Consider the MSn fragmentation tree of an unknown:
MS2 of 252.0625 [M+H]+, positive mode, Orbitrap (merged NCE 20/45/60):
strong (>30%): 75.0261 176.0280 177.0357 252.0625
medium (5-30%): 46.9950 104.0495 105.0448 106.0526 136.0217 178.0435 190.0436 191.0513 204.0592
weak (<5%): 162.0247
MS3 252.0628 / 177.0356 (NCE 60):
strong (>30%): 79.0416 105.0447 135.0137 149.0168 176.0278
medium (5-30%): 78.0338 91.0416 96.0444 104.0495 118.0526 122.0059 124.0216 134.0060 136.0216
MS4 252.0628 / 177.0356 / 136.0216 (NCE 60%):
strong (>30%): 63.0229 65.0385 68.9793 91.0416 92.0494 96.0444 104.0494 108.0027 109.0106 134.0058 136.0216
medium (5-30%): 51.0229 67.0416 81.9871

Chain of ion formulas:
C11H14N3S2+, minus C3H7S gives C8H7N3S+, minus CHN2 gives C7H6NS+
Q: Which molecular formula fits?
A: C11H13N3S2
Q: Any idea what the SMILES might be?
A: CSCCNc1nc(-c2cccnc2)cs1
